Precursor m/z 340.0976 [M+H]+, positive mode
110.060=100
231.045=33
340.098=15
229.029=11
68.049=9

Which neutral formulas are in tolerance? C16H19Cl2N3O (-0.6 ppm), C13H22ClNO5S (-1.2 ppm), C14H17F4NO2S (-3.8 ppm), C17H14ClN5O (+4.8 ppm); 41 CHNOPSFCl formulas within 5 ppm
Predicted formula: C16H19Cl2N3O
Assign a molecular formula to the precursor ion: C16H20Cl2N3O+
Exercise: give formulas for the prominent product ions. 231.045 C10H13Cl2N2+; 229.029 C10H11Cl2N2+; 110.060 C6H8NO+; 68.049 C4H6N+
Interpret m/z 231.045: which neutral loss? C6H7NO
Total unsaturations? 8
Inferred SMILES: Cc1noc(C)c1CN1CCN(c2cccc(Cl)c2Cl)CC1
Proposed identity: 1-(2,3-dichlorophenyl)-4-[(3,5-dimethyl-1,2-oxazol-4-yl)methyl]piperazine
Instrument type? Orbitrap ID-X
Collision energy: 20% (normalized)
